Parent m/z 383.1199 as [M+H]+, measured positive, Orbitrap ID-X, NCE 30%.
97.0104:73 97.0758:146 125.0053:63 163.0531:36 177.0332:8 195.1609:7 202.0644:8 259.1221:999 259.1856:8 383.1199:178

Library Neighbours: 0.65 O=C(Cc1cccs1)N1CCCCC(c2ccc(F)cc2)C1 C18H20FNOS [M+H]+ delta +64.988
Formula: C16H22N4O3S2
Fragments: 259.1221 C10H19N4O2S+, 97.0758 C5H9N2+, 97.0104 C5H5S+
Smiles: s1cccc1CC(=O)N1CCCN(S(=O)(=O)c2cn(C)c(C)n2)CC1
